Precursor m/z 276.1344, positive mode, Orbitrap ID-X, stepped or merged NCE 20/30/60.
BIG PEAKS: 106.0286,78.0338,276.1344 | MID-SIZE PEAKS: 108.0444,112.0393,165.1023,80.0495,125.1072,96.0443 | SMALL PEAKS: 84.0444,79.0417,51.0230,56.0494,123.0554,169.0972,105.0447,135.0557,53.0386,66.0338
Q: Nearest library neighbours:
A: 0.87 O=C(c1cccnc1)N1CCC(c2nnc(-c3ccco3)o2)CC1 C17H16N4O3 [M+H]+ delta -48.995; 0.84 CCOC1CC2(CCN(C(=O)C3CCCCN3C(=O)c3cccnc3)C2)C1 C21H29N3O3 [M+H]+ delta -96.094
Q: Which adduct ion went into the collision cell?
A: [M+H]+
Q: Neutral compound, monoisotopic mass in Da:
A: 275.1270
Q: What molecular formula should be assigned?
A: C14H17N3O3
Q: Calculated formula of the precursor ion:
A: C14H18N3O3+
Q: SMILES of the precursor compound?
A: CCCN(C(=O)c1cccnc1)C1CC(=O)N(C)C1=O
Q: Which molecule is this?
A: N-(1-methyl-2,5-dioxopyrrolidin-3-yl)-N-propylpyridine-3-carboxamide
